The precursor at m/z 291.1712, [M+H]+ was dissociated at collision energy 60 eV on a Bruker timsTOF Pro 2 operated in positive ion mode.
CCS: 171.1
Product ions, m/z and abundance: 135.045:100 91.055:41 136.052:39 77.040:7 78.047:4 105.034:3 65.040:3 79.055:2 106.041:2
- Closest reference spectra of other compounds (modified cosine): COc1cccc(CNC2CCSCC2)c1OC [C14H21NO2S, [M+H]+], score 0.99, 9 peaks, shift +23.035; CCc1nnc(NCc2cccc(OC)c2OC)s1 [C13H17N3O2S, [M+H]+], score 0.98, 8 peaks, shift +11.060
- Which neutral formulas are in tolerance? C13H23FN2O4 (-0.9 ppm), C14H27O4P (-2.7 ppm), C16H22N2O3 (+3.0 ppm), C16H25ClF2 (+9.1 ppm); 15 CHNOPSFCl formulas within 10 ppm
- Formula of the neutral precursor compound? C16H22N2O3
- Interpreted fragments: 136.052 C8H8O2+, 135.045 C8H7O2+, 105.034 C7H5O+, 91.055 C7H7+, 78.047 C6H6+, 77.040 C6H5+
- Connectivity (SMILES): COc1cccc(CNc2cc(C(C)(C)C)on2)c1OC
